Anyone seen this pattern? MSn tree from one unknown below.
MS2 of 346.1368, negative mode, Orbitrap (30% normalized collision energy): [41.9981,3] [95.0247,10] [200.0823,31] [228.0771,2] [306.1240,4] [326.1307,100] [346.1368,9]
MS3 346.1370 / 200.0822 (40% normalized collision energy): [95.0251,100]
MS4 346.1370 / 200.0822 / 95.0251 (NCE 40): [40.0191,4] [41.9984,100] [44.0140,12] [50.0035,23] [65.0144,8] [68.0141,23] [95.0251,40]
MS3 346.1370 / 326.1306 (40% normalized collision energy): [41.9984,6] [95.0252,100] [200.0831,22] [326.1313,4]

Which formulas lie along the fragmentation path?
C18H18F2N3O2-, minus C7H8F2O gives C11H10N3O-, minus C7H7N gives C4H3N2O-
C18H18F2N3O2-, minus FH gives C18H17FN3O2-
{"adduct": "[M-H]-", "formula": "C18H19F2N3O2", "smiles": "O=C(Nc1cccc(Cn2cccnc2=O)c1)C1CCCC(F)(F)C1", "name": "3,3-difluoro-N-{3-[(2-oxo-1,2-dihydropyrimidin-1-yl)methyl]phenyl}cyclohexane-1-carboxamide"}
